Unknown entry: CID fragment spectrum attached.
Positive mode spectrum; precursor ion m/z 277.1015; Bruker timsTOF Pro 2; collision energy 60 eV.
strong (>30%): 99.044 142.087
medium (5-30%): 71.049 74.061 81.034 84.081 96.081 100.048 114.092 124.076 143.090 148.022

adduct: [M+H]+
formula: C14H16N2O2S
smiles: O=C(O)C1CCCN(Cc2nc3ccccc3s2)C1
